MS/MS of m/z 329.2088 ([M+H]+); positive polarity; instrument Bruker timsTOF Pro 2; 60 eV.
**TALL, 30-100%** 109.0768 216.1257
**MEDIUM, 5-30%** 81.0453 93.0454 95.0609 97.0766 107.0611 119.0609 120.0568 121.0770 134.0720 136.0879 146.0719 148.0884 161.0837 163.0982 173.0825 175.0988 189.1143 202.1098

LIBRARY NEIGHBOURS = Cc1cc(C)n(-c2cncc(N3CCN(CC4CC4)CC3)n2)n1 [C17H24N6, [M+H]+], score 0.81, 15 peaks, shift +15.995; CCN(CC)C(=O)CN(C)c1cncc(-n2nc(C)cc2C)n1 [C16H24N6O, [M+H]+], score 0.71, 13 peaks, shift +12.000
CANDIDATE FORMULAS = C17H24N6O (+1.1 ppm), C9H28N8O3S (+3.1 ppm), C16H28F4O2 (-3.1 ppm), C17H29FN2OS (+9.3 ppm), C9H25FN8O4 (+9.9 ppm); 26 CHNOPSFCl formulas within 10 ppm
FORMULA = C17H24N6O
SMILES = c1(C)cc(C)n(-c2cncc(N3CCN(C(=O)C(C)C)CC3)n2)n1
